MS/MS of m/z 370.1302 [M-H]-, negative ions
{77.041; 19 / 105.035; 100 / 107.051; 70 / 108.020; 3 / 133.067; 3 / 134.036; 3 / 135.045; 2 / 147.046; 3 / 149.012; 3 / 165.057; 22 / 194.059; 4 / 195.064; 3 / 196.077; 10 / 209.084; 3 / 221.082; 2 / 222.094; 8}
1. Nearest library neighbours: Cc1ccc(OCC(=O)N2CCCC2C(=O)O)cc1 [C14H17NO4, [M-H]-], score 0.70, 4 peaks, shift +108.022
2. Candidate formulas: C20H21NO6 (+1.6 ppm), C16H25F4NS2 (+2.8 ppm), C12H24F2N5O2PS (+5.0 ppm), C16H23ClFN5S (+7.6 ppm); 81 CHNOPSFCl formulas within 10 ppm
3. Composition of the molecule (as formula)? C20H21NO6
4. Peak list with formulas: 165.057 C9H9O3-, 107.051 C7H7O-, 105.035 C7H5O-
5. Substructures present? ester, amide, methoxy, benzene ring
6. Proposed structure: COC(=O)Cc1ccc(OCC(=O)Nc2ccc3c(c2)OCCCO3)cc1
7. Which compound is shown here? methyl 2-(4-{[(3,4-dihydro-2H-1,5-benzodioxepin-7-yl)carbamoyl]methoxy}phenyl)acetate
8. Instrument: Bruker timsTOF Pro 2
9. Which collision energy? 60 eV
10. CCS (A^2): 200.2
